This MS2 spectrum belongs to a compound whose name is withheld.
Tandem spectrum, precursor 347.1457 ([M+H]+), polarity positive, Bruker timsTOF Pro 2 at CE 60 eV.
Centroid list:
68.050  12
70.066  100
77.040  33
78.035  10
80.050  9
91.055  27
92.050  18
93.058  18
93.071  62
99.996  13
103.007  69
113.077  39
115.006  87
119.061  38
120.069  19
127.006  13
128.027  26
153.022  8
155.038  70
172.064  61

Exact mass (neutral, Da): 346.1372. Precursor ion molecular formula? C15H22ClF2N4O+. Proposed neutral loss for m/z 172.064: C8H11F2NO. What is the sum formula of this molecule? C15H21ClF2N4O. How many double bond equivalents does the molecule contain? 6. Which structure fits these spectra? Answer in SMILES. O=C(NC1CCC(C(F)F)CC1)N1CCC(n2cc(Cl)cn2)C1.
